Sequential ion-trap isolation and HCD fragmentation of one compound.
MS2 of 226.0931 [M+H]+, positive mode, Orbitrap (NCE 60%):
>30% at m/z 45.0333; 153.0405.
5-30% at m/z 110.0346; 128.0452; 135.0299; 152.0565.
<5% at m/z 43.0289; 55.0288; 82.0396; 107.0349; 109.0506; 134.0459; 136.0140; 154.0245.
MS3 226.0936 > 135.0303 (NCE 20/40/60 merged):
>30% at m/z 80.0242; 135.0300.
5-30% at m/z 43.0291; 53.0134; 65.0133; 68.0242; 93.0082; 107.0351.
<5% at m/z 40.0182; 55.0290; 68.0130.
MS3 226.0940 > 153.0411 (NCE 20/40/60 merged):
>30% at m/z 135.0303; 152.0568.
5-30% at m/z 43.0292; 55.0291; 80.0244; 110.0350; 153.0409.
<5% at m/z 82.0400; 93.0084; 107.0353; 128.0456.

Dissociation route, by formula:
C8H12N5O3+ -(C3H9NO2)-> C5H3N4O+
Question: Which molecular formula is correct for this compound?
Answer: C8H11N5O3
Question: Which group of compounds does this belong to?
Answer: Imidazopyrimidines / Purines and purine derivatives
Question: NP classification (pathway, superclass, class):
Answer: Alkaloids > Pseudoalkaloids
Question: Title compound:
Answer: acyclovir
Question: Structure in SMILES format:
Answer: Nc1nc(=O)c2ncn(COCCO)c2[nH]1
Question: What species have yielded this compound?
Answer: Epicoccum nigrum
